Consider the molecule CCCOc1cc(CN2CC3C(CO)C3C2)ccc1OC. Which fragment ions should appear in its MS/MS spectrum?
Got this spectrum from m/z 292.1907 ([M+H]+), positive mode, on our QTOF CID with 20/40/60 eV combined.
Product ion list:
94.0416 / 203; 122.0367 / 238; 137.0602 / 643; 179.1071 / 1000
